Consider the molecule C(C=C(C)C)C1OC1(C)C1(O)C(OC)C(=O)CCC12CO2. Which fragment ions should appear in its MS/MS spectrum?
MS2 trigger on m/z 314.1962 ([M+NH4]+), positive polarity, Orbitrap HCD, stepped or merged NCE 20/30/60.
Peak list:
Intermediate (5-30%) | 43.0178 [C2H3O+], 53.0384 [C4H5+], 55.0177 [C3H3O+], 55.0541 [C4H7+], 69.0696 [C5H9+], 81.0332 [C5H5O+], 81.0696 [C6H9+], 95.0489 [C6H7O+], 97.1009 [C7H13+], 99.0802 [C6H11O+], 107.0853 [C8H11+], 247.1330 [C15H19O3+]
Dominant (>30%) | 67.0540 [C5H7+], 123.0438 [C7H7O2+], 125.0958 [C8H13O+], 155.0700 [C8H11O3+]
